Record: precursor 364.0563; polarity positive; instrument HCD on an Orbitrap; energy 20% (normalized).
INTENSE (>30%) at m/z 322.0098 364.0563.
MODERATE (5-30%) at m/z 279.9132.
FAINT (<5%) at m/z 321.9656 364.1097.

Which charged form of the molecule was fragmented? [M+H]+. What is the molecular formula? C15H15BrFN5. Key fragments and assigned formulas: 322.0098 C12H10BrFN5+. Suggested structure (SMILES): Cc1nc(-c2cnc(-c3ccc(Br)cc3F)[nH]2)n(C(C)C)n1.
